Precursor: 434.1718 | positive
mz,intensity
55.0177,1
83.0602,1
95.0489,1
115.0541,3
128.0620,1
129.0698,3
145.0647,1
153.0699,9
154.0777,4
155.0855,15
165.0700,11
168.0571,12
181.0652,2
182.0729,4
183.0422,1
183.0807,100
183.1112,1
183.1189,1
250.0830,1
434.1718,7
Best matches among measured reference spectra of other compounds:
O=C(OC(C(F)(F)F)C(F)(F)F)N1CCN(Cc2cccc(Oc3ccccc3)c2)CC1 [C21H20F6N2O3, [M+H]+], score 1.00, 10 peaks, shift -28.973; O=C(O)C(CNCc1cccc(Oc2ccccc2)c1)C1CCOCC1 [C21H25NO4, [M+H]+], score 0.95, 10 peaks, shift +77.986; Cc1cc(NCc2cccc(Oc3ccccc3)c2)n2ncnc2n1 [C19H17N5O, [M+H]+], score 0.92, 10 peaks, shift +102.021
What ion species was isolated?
[M+H]+
Determine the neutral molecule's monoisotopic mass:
433.1638
Empirical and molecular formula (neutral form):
C24H23N3O5
Fragment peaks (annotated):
183.0807 C13H11O+, 168.0571 C12H8O+, 165.0700 C13H9+, 155.0855 C12H11+, 153.0699 C12H9+
Chemical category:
Diphenylethers
Top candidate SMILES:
O=C(Oc1ccc([N+](=O)[O-])cc1)N1CCN(Cc2cccc(Oc3ccccc3)c2)CC1
Instrument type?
Orbitrap ID-X
Collision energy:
NCE 20/30/60 merged
